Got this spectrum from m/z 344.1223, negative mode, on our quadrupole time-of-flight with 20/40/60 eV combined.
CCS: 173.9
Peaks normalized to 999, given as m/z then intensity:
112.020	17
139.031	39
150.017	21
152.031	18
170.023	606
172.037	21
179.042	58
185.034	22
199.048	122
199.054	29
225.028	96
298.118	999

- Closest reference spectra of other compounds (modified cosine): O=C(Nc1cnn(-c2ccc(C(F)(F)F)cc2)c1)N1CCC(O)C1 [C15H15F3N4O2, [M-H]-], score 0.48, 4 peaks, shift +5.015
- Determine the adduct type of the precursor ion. [M+HCOO]-
- Formula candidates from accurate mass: C14H16F3N3O (-1.5 ppm), C7H13F4N9 (+3.7 ppm), C10H18N7O2P (-6.2 ppm), C8H21N5O5S (-7.5 ppm); 32 CHNOPSFCl formulas within 10 ppm
- What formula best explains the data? C14H16F3N3O
- What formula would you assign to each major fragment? 298.118 C14H15F3N3O-; 225.028 C10H4F3N2O-; 199.048 C9H6F3N2-; 179.042 C9H5F2N2-; 170.023 C8H3F3N-
- What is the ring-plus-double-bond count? 7
- Identify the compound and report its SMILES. C(F)(F)(F)c1cc(NCC(=O)NC(C)(C)C)ccc1C#N
- Compound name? N-tert-butyl-2-{[4-cyano-3-(trifluoromethyl)phenyl]amino}acetamide
